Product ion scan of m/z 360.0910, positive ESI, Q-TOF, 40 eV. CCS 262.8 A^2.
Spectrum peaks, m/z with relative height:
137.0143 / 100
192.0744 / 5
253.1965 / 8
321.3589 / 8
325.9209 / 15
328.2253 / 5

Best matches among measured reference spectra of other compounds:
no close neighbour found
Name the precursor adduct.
[M+H]+
Give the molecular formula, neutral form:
C18H15ClFN3O2
Which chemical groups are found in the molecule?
amide; aniline nitrogen; benzene ring; aryl fluoride; aryl chloride
Connectivity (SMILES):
Cc1nc(CNc2ccc(F)c(C(N)=O)c2)oc1-c1ccc(Cl)cc1
